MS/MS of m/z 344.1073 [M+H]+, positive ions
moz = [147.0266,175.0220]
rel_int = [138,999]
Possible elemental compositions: C17H17N3O3S (+2.8 ppm), C14H16ClF2N5O (-3.3 ppm), C16H16F3NO4 (-9.1 ppm), C10H22N3O6PS (+9.7 ppm), C9H15F6N3O4 (+9.8 ppm); 80 CHNOPSFCl formulas within 10 ppm. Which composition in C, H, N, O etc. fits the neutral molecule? C17H17N3O3S. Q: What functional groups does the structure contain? amide, alcohol, benzene ring, pyrrolidine, thiophene. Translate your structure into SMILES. Cc1noc(C2CC(O)CN2C(=O)c2sc3ccccc3c2C)n1. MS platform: Bruker timsTOF Pro 2. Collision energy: 40 eV. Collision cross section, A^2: 176.5.
